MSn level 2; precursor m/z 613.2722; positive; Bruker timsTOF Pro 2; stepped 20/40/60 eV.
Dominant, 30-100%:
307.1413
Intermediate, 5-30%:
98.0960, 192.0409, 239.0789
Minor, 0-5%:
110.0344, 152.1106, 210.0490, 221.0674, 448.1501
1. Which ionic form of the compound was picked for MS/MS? [2M+H]+
2. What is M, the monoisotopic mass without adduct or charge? 306.1328
3. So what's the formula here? C14H18N4O4
4. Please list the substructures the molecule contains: carboxylic acid, amide, lactam, pyrazole
5. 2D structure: C1C(=O)N(C2CCCC2)CC1C(=O)Nc1cc(C(=O)O)n[nH]1
